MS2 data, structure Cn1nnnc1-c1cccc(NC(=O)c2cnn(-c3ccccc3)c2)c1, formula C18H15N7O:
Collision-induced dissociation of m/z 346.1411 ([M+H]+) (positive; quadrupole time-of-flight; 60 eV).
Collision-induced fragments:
above 30% of base peak: 77.039	116.050	171.056 | 5-30%: 89.039	90.034	102.035	104.050	105.058	115.055	118.053	128.050	129.046	133.076	134.061	143.061	144.045	145.042	159.056
Ion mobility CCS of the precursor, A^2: 192.2
